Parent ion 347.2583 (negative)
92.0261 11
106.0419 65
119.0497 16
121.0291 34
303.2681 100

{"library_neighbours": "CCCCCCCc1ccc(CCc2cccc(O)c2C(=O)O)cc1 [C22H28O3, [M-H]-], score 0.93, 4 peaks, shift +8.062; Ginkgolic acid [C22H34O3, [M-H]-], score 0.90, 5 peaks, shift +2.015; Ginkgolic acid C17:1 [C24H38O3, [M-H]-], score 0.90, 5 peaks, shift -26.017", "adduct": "[M-H]-", "neutral_mass": "348.2664", "candidate_formulas": "C17H37ClN4O (0.0 ppm), C16H37N4O2P (+0.5 ppm), C20H38F2S (-1.9 ppm), C22H36O3 (-2.5 ppm), C20H35F3O (+4.5 ppm); 7 CHNOPSFCl formulas within 5 ppm", "formula": "C22H36O3", "fragments": "303.2681 C21H35O-; 121.0291 C7H5O2-; 119.0497 C8H7O-; 106.0419 C7H6O-; 92.0261 C6H4O-", "class": "Benzenoids > Benzene and substituted derivatives > Benzoic acids and derivatives", "np_class": "Polyketides / Aromatic polyketides", "smiles": "CCCCCCCCCCCCCCCc1cccc(O)c1C(=O)O", "name": "Anacardic acid", "main_family": "Anacardiaceae", "instrument": "Orbitrap ID-X", "collision_energy": "NCE 60"}
